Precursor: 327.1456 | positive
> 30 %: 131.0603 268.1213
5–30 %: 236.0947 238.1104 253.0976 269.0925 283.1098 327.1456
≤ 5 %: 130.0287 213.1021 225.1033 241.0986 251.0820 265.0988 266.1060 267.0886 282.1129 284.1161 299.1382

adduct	[M+H]+
candidate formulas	C9H20ClFN8O2 (+0.4 ppm), C17H18N4O3 (+1.3 ppm), C9H19F5N4O3 (+1.8 ppm); 22 CHNOPSFCl formulas within 5 ppm
formula	C17H18N4O3
fragments	267.0886 C14H11N4O2+
groups	methoxy, benzene ring
smiles	c1ccc(-n2nnc(-c3cc(OC)c(OC)c(OC)c3)c2N)cc1
instrument	Orbitrap ID-X
collision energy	NCE 30%
